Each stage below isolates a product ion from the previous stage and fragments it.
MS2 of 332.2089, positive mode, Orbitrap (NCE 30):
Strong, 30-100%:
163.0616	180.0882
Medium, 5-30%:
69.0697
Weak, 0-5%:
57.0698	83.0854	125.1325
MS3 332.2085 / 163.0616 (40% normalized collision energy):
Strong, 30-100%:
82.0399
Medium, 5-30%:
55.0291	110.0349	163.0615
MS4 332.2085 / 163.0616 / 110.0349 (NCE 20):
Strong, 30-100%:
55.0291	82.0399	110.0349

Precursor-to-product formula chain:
C17H26N5O2+, minus C10H19NO gives C7H7N4O+, minus C3H3N gives C4H4N3O+
How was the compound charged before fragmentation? [M+H]+
Which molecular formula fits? C17H25N5O2
SMILES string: CC(C)C1CCC(C(=O)NCCc2nnc3c(=O)[nH]ccn23)CC1
